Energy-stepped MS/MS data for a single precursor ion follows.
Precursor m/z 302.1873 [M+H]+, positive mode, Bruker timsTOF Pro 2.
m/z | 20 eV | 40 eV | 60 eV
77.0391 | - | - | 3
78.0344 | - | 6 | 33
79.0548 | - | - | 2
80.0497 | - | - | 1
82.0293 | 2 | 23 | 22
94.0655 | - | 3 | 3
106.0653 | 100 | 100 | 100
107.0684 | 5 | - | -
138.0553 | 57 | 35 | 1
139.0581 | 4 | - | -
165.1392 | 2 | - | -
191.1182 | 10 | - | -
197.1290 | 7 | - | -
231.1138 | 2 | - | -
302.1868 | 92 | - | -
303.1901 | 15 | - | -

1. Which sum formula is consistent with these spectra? C17H23N3O2
2. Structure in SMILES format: CCCN(CCc1ccccn1)C(=O)c1c(C)noc1CC
